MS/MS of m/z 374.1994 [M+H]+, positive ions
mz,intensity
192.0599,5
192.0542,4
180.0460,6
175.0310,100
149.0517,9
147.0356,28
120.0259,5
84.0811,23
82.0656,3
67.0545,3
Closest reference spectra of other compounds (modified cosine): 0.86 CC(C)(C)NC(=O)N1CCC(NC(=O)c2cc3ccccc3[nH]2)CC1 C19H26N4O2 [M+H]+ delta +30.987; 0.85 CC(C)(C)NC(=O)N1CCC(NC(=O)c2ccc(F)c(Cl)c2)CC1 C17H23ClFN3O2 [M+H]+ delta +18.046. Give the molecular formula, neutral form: C19H24FN5O2. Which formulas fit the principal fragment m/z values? 175.0310 C9H4FN2O+, 149.0517 C8H6FN2+, 147.0356 C8H4FN2+, 84.0811 C5H10N+, 67.0545 C5H7+. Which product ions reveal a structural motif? 84.0811 = tetrahydropyridinium (piperidine type). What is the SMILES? CC(C)(C)NC(=O)N1CCC(NC(=O)c2cc3nccnc3cc2F)CC1. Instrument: Bruker timsTOF Pro 2. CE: 60 eV. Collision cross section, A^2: 192.7.
